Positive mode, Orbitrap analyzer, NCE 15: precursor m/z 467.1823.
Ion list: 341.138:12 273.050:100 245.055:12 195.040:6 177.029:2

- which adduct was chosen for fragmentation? [M+H]+
- Formula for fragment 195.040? C8H7N2O4+
- Which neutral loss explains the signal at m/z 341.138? C5H6N2O2
- Suggest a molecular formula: C25H26N2O7
- Present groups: lactam; ketone; methoxy; benzene ring; furan
- Elucidated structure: o1nc(N2C(=O)C(O)=C(C(=O)c3ccco3)C2c2ccc(OCCC(C)C)c(OC)c2)cc1C
